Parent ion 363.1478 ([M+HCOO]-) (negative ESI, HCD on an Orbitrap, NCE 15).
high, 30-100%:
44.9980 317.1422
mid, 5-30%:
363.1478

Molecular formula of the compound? C16H19FN4O2. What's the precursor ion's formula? C17H20FN4O4-. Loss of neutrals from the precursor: CH2O2 (formic acid from the adduct) to 317.1422. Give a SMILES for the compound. CC1(NC(=O)NCc2ccc(-n3ccnc3)c(F)c2)CCOC1. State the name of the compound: 1-{[3-fluoro-4-(1H-imidazol-1-yl)phenyl]methyl}-3-(3-methyloxolan-3-yl)urea.
